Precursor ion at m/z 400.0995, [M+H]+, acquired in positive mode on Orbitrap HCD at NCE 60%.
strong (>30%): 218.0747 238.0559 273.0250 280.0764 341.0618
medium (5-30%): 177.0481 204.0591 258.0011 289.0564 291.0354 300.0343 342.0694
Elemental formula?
C19H18ClN5OS
Chemotaxonomic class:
Organoheterocyclic compounds > Thienodiazepines
Elucidated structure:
Cc1sc2c(c1C)C(c1ccc(Cl)cc1)=NC(CC(N)=O)c1nnc(C)n1-2
